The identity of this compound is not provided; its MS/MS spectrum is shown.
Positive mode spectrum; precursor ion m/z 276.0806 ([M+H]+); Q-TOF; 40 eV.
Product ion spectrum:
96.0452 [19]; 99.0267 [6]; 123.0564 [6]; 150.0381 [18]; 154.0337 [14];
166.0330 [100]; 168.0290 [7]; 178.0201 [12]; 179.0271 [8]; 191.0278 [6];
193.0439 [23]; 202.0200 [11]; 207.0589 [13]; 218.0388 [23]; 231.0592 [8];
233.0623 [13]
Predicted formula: C13H13N3O2S. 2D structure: CCc1cc2c(=O)[nH]c(Cc3cc(C)on3)nc2s1.
